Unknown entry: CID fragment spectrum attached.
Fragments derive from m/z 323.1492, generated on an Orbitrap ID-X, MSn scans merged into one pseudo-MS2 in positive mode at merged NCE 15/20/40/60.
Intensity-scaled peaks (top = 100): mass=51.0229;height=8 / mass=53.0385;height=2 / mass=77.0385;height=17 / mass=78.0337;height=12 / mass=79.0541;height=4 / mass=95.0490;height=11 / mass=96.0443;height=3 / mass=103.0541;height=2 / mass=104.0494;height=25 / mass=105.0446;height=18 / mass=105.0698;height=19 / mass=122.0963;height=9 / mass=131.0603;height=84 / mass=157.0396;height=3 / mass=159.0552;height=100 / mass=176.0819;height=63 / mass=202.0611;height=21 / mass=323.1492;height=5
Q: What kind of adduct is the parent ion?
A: [M+H]+
Q: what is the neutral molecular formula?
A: C18H18N4O2
Q: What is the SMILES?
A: O=C(NCCc1ccccc1)NCc1nccnc1-c1ccoc1
